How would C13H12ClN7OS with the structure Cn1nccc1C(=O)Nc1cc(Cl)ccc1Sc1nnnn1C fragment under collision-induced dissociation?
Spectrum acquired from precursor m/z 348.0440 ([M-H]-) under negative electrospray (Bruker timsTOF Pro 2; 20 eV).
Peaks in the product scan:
348.0441 100
196.9944 80
265.0086 70
266.0164 52
229.0318 51
183.9633 19
248.0052 12
264.0006 9
181.9838 8
224.9888 4
237.9974 4
291.0118 3
186.0257 3
167.9681 3
169.9833 3
180.9763 2
Ion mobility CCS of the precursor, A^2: 175.8
